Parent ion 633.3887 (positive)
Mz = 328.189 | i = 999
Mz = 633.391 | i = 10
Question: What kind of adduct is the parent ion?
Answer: [2M+Na]+
Question: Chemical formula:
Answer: C18H27NO3
Question: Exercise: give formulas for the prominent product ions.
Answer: 328.189 C18H27NNaO3+
Question: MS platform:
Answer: Bruker timsTOF Pro 2
Question: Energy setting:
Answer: stepped 20/40/60 eV
Question: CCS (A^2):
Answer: 256.4
